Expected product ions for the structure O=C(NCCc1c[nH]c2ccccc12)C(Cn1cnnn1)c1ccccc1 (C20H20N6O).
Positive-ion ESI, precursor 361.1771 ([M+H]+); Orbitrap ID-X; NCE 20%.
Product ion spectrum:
[120.0806|12% 130.0650|2% 144.0806|100% 145.0758|7% 159.0915|3% 162.1024|3% 163.0864|2% 187.0865|2% 190.0973|24% 246.1274|7%]
